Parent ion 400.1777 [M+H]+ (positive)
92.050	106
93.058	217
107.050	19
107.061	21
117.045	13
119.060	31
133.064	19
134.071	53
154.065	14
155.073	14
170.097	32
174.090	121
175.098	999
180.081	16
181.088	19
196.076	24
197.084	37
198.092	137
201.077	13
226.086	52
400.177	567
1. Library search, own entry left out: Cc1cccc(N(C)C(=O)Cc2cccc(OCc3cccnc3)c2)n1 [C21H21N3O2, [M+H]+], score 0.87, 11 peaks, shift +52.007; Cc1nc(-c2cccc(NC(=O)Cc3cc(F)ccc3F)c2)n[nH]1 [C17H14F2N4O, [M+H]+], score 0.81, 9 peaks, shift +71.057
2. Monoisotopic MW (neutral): 399.1695
3. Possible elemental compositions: C11H24F2N9O3P (-0.9 ppm), C23H21N5O2 (+2.3 ppm), C14H24F3N5O5 (-6.3 ppm), C16H28ClF2N3O4 (-8.1 ppm), C23H26FNO2S (+9.0 ppm); 90 CHNOPSFCl formulas within 10 ppm
4. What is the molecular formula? C23H21N5O2
5. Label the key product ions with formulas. 198.092 C13H12NO+; 175.098 C9H11N4+; 93.058 C6H7N+
6. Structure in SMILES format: Cc1n[nH]c(-c2ccc(NC(=O)Cc3cccc(OCc4cccnc4)c3)cc2)n1
7. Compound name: N-[4-(3-methyl-1H-1,2,4-triazol-5-yl)phenyl]-2-{3-[(pyridin-3-yl)methoxy]phenyl}acetamide
8. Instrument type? Bruker timsTOF Pro 2
9. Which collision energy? 20/40/60 eV combined
10. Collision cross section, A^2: 191.3
